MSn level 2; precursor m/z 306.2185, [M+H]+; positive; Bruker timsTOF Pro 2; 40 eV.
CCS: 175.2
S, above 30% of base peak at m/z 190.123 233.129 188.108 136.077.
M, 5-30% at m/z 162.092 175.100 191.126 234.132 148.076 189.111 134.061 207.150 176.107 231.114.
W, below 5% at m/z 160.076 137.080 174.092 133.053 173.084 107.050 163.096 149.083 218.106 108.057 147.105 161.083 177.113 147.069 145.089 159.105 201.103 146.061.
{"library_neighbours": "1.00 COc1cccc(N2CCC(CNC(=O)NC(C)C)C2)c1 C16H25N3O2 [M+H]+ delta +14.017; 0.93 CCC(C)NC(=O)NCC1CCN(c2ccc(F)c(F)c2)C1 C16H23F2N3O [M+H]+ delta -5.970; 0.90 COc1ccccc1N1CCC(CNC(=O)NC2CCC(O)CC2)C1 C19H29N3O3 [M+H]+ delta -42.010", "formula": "C17H27N3O2", "fragments": "233.129 C13H17N2O2+, 190.123 C12H16NO+, 188.108 C12H14NO+, 162.092 C10H12NO+, 136.077 C8H10NO+", "smiles": "CCC(C)NC(=O)NCC1CCN(c2cccc(OC)c2)C1"}
